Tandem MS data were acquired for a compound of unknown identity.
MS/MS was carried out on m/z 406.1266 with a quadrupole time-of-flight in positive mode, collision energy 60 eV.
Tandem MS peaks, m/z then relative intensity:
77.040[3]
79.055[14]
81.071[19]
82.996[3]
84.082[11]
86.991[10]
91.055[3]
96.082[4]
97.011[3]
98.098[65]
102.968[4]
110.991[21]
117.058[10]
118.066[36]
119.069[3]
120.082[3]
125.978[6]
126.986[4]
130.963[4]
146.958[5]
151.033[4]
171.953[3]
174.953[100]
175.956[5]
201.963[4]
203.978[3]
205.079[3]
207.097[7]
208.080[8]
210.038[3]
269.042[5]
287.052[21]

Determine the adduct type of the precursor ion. [M+H]+. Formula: C19H23N3O3S2. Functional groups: amide, secondary amine, sulfonamide, benzene ring, piperidine, thiophene. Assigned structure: O=C(NCC1CCCCN1)c1sccc1S(=O)(=O)N1Cc2ccccc2C1.
